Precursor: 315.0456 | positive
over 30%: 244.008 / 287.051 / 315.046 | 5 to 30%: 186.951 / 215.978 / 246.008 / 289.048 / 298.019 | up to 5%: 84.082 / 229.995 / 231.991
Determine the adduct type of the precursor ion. [M+H]+. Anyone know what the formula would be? C11H15BrN4O2. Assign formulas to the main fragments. 298.019 C11H13BrN3O2+, 287.051 C10H16BrN4O+, 244.008 C8H11BrN3O+, 229.995 C7H9BrN3O+, 215.978 C6H7BrN3O+, 186.951 C5H4BrN2O+. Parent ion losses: H3N (ammonia) to 298.019, CO (carbon monoxide) to 287.051. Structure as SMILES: Cc1n[nH]c(C(=O)N2CCCNC(=O)C2C)c1Br. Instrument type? Bruker timsTOF Pro 2. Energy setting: 20 eV. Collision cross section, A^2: 160.2.
